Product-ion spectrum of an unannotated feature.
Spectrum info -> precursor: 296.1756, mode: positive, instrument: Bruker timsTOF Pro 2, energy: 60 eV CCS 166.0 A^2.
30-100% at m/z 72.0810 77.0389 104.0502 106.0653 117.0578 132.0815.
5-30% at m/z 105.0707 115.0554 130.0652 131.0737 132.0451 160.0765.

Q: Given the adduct [M+H]+, what is the neutral mass? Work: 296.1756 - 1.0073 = 295.1683 Da.
Even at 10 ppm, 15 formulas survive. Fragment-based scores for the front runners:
C18H21N3O -0.5 ppm, 100%
C15H22FN3O2 -4.3 ppm, 100%
C11H18FN9 +4.8 ppm, 96%
C16H26NO2P -6.1 ppm, 100%
Rather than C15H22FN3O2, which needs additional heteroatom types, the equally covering C18H21N3O is selected (-0.5 ppm, RDBE 10).
Explained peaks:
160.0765 C10H10NO+, loss of C8H12N2
132.0815 C9H10N+, loss of C9H12N2O
117.0578 C8H7N+, loss of C10H15N2O
106.0653 C7H8N+, loss of C11H14N2O
104.0502 C7H6N+, loss of C11H16N2O
77.0389 C6H5+, loss of C12H17N3O; phenyl
72.0810 C4H10N+, loss of C14H12N2O
Record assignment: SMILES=CN(CCc1ccncc1)C1CCN(c2ccccc2)C1=O; formula=C18H21N3O
